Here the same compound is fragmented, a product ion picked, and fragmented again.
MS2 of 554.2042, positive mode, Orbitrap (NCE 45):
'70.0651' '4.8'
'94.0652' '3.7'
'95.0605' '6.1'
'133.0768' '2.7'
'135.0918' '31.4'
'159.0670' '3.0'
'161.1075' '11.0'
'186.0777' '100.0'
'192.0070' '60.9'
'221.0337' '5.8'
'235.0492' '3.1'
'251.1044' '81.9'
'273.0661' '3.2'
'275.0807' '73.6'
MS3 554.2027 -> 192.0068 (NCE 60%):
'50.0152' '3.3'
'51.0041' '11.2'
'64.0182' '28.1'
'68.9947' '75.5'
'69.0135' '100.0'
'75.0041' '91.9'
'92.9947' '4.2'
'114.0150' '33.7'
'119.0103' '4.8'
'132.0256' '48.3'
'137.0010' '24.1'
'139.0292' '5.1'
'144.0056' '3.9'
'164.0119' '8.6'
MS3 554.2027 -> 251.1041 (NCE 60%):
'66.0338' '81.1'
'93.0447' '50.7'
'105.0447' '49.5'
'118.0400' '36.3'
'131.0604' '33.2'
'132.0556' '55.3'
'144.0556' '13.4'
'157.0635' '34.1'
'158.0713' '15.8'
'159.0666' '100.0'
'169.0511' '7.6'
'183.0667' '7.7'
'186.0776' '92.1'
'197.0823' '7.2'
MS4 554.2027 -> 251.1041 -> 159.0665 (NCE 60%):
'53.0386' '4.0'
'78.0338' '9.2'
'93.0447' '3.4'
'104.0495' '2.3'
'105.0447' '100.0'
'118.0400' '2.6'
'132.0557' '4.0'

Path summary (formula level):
C26H24F4N9O+ -(C19H22N8)-> C7H2F4NO+
1. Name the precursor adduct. [M+H]+
2. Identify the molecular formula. C26H23F4N9O
3. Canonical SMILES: N#CCC1(n2cc(-c3ncnc4[nH]ccc34)cn2)CN(C2CCN(C(=O)c3ccnc(C(F)(F)F)c3F)CC2)C1
4. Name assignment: Itacitinib
